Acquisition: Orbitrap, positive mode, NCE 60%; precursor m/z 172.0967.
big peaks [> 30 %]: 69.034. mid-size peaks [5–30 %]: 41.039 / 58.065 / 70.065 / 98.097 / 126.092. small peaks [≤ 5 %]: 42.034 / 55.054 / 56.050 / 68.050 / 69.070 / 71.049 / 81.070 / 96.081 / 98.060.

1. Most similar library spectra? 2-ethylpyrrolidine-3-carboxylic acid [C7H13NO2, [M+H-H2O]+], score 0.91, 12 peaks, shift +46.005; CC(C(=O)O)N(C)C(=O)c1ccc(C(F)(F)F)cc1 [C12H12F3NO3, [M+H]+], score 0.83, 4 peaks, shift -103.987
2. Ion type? [M+H]+
3. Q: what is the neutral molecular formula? C8H13NO3
4. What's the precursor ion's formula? C8H14NO3+
5. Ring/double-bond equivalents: 3
6. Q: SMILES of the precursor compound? CCC(C(=O)O)N1CCCC1=O
